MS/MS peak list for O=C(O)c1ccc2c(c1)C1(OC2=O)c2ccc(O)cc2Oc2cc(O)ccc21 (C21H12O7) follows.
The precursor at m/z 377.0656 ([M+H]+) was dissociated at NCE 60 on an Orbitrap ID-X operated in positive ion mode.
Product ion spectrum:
202.078 70
203.085 83
215.086 77
229.050 64 C13H9O4+
231.081 200
258.067 72 C18H10O2+
259.075 144 C18H11O2+
271.075 93 C19H11O2+
275.071 69 C18H11O3+
285.055 49 C19H9O3+
286.063 85 C19H10O3+
287.070 437 C19H11O3+
289.086 112 C19H13O3+
303.066 85 C19H11O4+
305.080 56 C19H13O4+
315.065 170 C20H11O4+
331.060 392 C20H11O5+
333.076 452 C20H13O5+
349.071 62 C20H13O6+
377.065 999 C21H13O7+
